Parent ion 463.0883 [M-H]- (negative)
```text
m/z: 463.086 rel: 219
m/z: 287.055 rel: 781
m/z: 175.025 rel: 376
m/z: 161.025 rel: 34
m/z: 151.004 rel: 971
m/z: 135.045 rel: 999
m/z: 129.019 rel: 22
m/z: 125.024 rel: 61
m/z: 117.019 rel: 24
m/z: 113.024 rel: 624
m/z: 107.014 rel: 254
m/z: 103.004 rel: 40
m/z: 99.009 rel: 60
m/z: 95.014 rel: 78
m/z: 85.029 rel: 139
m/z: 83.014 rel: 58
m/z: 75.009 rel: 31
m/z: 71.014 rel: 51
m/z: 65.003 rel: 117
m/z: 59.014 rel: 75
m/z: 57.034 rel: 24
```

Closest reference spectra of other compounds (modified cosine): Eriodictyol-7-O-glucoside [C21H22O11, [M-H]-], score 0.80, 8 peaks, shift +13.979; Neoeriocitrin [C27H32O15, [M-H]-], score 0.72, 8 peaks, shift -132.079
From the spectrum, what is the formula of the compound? C21H20O12
Precursor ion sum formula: C21H19O12-
Equivalents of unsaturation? 12
Can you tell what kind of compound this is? Flavonoid glycosides
NP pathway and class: Shikimates and Phenylpropanoids > Flavonoids
Known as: Eriodictyol 7-O-glucuronide
Deduced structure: O=C1CC(c2ccc(O)c(O)c2)Oc2cc(OC3OC(C(=O)O)C(O)C(O)C3O)cc(O)c21
Instrument: Orbitrap ID-X
CE: stepped or merged NCE 20/30/60
